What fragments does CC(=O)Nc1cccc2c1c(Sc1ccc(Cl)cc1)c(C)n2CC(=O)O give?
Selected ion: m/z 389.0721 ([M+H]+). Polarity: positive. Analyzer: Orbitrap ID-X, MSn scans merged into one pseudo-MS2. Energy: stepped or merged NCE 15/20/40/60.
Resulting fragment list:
115.0542 11, 117.0573 12, 130.0651 6, 142.0652 8 [C10H8N+], 144.0682 9, 158.0839 5 [C10H10N2+], 159.0917 100 [C10H11N2+], 201.1024 4 [C12H13N2O+], 203.0817 5 [C11H11N2O2+], 204.0895 63 [C11H12N2O2+], 205.0736 4, 231.0768 13 [C12H11N2O3+], 235.0539 11, 246.1001 67 [C13H14N2O3+], 347.0619 15 [C17H16ClN2O2S+], 389.0732 5 [C19H18ClN2O3S+]
